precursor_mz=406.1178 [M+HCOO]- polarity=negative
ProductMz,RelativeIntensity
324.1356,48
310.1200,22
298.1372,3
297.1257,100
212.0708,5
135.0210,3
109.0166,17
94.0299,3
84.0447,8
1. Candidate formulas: C18H20ClN3O3 (+0.8 ppm), C11H26Cl2N5O2P (-1.4 ppm), C12H24FNO8S (-3.0 ppm), C24H15N3O (-5.3 ppm), C13H16N9O2P (+8.7 ppm); 88 CHNOPSFCl formulas within 10 ppm
2. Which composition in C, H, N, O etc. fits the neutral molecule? C18H20ClN3O3
3. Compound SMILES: Cc1noc(Cl)c1CC(=O)NCc1ccc(CN2CCCC2=O)cc1
4. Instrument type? Bruker timsTOF Pro 2
5. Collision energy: 40 eV
6. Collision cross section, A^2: 268.3
